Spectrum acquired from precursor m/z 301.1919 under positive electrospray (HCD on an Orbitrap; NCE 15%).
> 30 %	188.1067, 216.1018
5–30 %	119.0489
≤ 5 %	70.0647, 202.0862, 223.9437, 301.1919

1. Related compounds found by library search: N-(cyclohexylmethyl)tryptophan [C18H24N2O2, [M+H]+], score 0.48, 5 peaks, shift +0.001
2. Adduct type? [M+H]+
3. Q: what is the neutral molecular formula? C18H24N2O2
4. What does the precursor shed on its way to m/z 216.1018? C5H11N
5. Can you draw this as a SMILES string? Cc1ccc(C(=O)N2CCCC2C(=O)NC2CCCC2)cc1
